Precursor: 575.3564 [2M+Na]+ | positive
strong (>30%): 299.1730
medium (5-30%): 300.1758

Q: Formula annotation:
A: C16H24N2O2
Q: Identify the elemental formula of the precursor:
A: C32H48N4NaO4+
Q: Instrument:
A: Bruker timsTOF Pro 2
Q: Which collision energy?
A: 40 eV
Q: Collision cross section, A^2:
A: 239.9
